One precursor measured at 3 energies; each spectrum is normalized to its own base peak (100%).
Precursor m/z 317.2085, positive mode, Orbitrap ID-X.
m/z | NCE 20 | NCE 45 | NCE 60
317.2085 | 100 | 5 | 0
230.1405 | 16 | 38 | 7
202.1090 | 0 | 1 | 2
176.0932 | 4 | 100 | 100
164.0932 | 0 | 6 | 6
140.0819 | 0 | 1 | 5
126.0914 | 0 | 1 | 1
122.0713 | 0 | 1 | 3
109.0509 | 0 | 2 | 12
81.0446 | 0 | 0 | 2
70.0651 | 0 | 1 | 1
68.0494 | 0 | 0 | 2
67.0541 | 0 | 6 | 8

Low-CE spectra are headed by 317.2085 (C16H25N6O+); high-CE spectra are headed by 176.0932 (C8H10N5+).
Which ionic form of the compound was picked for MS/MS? [M+H]+. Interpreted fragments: 230.1405 C12H16N5+, 176.0932 C8H10N5+. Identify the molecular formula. C16H24N6O. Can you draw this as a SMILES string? Cc1c(C)nc2ncnn2c1N1CCC(N2CCC(O)C2)CC1.
